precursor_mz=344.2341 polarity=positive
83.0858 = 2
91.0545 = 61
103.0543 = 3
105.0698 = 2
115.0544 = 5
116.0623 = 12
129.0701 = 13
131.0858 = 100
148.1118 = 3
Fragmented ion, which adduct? [M+H]+
Determine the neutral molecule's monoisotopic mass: 343.2260
Molecular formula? C20H29N3O2
What's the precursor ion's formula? C20H30N3O2+
Give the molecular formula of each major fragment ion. 148.1118 C10H14N+, 131.0858 C10H11+, 129.0701 C10H9+, 116.0623 C9H8+, 115.0544 C9H7+, 103.0543 C8H7+, 91.0545 C7H7+
Functional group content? amide; urea; benzene ring; pyrrolidine
Enter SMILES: O=C(NCCC(=O)N1CCCC1c1ccccc1)NC1CCCCC1
Instrument: Bruker timsTOF Pro 2
Energy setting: 60 eV
Collision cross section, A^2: 192.2
